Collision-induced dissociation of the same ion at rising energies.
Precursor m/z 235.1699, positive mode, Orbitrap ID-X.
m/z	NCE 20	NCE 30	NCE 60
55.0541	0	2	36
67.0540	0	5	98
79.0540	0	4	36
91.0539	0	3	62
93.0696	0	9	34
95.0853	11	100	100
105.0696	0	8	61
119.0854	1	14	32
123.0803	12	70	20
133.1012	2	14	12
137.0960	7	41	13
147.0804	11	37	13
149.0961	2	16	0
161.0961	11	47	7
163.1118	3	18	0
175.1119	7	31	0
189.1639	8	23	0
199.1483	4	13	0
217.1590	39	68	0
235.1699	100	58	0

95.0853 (C7H11+) becomes the base peak at high energy, while 235.1699 (C15H23O2+) holds that role at low energy.
adduct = [M+H]+
fragments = 217.1590 C15H21O+, 199.1483 C15H19+, 189.1639 C14H21+, 175.1119 C12H15O+, 163.1118 C11H15O+, 161.0961 C11H13O+, 149.0961 C10H13O+, 147.0804 C10H11O+
formula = C15H22O2
smiles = CC1CCC2C(C(=O)O)=CC3CC(C)(C)CC132
